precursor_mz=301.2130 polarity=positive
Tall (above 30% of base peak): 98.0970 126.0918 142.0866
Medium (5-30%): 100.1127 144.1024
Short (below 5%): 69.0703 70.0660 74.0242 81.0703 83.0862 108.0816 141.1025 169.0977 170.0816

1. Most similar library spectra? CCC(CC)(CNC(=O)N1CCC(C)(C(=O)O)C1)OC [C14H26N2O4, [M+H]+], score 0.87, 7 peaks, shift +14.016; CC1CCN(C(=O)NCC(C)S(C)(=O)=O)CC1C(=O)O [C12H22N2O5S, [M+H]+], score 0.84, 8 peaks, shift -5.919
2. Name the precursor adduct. [M+H]+
3. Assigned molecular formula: C15H28N2O4
4. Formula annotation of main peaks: 144.1024 C7H14NO2+; 142.0866 C7H12NO2+; 126.0918 C7H12NO+; 100.1127 C6H14N+; 98.0970 C6H12N+; 81.0703 C6H9+
5. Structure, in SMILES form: CCC(CC)(CNC(=O)N1CCC(C)C(C(=O)O)C1)OC
6. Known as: 1-[(2-ethyl-2-methoxybutyl)carbamoyl]-4-methylpiperidine-3-carboxylic acid
7. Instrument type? Bruker timsTOF Pro 2
8. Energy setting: 40 eV
9. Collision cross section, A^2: 169.2
